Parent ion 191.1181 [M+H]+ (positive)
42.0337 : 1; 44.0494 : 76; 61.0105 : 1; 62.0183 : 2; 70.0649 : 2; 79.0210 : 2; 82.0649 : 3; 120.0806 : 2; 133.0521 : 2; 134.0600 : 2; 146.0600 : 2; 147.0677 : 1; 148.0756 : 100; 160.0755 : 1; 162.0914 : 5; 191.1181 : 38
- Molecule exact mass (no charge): 190.1106
- Which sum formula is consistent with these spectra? C11H14N2O
- Fragmentation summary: 162.0914 C10H12NO+, 148.0756 C9H10NO+, 82.0649 C5H8N+, 44.0494 C2H6N+
- Unsaturation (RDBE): 6
- Name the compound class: Alkaloids and derivatives > Lupin alkaloids > Cytisine and derivatives
- Name: Cytisine
- Top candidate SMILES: O=c1cccc2n1CC1CNCC2C1
- In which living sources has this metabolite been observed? Laburnum anagyroides, Baptisia australis, Thermopsis lanceolata and 86 more
- Which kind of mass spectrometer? Orbitrap ID-X
- Collision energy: 45% (normalized)
